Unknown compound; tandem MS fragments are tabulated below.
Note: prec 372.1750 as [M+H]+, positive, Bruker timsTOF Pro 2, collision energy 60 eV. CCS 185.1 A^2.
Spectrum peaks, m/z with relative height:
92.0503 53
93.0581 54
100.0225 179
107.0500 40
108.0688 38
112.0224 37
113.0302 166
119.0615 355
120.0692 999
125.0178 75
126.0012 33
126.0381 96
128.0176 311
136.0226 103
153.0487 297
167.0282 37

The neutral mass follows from [M+H]+ as 372.1750 - 1.0073 = 371.1677 Da.
Mass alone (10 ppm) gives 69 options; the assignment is C20H25N3O2S, error +2.6 ppm, RDBE 10.
Main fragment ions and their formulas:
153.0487 C7H9N2S+, loss of C13H17NO2
136.0226 C7H6NS+, loss of C13H20N2O2
125.0178 C5H5N2S+, loss of C15H21NO2
107.0500 C7H7O+, loss of C13H19N3OS
100.0225 C4H6NS+, loss of C16H20N2O2
93.0581 C6H7N+, loss of C14H19N2O2S
92.0503 C6H6N+, loss of C14H20N2O2S
Putative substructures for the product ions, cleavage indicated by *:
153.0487 *Cc1csc(N(*)C2CC2)n1
107.0500 *Cc1ccccc1O*
100.0225 *Cc1csc(*)n1
Structure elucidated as CC(=O)N(c1nc(CN2Cc3ccccc3OC(C)(C)C2)cs1)C1CC1; its formula is C20H25N3O2S.
